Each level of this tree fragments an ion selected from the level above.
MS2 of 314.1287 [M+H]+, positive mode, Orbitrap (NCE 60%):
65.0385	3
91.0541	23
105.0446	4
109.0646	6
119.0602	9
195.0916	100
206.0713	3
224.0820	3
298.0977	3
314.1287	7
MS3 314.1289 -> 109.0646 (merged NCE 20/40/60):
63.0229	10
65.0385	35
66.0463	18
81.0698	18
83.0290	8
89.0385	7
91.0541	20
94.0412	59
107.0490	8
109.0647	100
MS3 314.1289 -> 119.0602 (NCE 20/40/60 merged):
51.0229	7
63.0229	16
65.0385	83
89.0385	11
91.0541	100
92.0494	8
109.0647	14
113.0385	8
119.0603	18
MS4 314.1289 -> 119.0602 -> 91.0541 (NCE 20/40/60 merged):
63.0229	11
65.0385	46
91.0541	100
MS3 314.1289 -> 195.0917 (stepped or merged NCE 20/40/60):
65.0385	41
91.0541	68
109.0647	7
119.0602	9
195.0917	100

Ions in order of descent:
C20H16N3O+ -(C13H9NO)-> C7H7N2+ -(N2)-> C7H7+
C20H16N3O+ -(C7H5NO)-> C13H11N2+
1. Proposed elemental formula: C20H15N3O
2. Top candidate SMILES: Cc1ccc(-n2c(-c3cccnc3)nc3ccccc3c2=O)cc1
